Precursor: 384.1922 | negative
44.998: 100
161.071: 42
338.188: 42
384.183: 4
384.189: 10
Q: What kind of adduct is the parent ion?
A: [M+HCOO]-
Q: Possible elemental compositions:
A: C20H25N3O2 (-2.0 ppm), C14H30ClN3O4 (+4.5 ppm), C14H31Cl2N5 (-4.9 ppm); 15 CHNOPSFCl formulas within 5 ppm
Q: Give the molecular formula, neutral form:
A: C20H25N3O2
Q: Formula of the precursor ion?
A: C21H26N3O4-
Q: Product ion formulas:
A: 338.188 C20H24N3O2-, 161.071 C9H9N2O-
Q: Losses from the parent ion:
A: CH2O2 (formic acid from the adduct) to 338.188
Q: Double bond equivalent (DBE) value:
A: 10
Q: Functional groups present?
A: lactam; urea; benzene ring
Q: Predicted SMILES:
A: O=C(Nc1ccc2c(c1)C(=O)NCC2)NC1CC2CC1C1CCCC21
Q: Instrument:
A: Orbitrap ID-X
Q: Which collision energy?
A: merged NCE 15/20/60
